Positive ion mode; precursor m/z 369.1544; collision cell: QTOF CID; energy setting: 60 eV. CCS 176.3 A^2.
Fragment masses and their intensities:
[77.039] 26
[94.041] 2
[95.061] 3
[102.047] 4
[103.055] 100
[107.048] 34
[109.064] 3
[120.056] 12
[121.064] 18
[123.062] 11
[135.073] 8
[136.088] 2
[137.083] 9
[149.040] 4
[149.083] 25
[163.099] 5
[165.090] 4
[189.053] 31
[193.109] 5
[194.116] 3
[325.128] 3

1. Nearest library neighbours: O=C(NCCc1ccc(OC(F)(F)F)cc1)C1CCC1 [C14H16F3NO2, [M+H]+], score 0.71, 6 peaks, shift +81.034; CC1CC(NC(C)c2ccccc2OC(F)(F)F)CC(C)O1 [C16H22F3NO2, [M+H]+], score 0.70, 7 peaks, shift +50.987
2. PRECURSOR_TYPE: [M+H]+
3. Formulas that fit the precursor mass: C14H29ClN4OS2 (0.0 ppm), C17H19F3N4O2 (+3.0 ppm), C11H21F5N4O4 (-3.2 ppm), C17H25FN4S2 (-9.1 ppm); 89 CHNOPSFCl formulas within 10 ppm
4. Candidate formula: C17H19F3N4O2
5. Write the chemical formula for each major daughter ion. 325.128 C15H16F3N4O+; 189.053 C9H8F3O+; 121.064 C8H9O+; 109.064 C7H9O+; 107.048 C7H7O+
6. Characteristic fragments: 107.048 = hydroxybenzyl
7. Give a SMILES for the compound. FC(F)(F)Oc1ccc(CCNc2ccnc(N3CCOCC3)n2)cc1
8. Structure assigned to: 2-(morpholin-4-yl)-N-{2-[4-(trifluoromethoxy)phenyl]ethyl}pyrimidin-4-amine
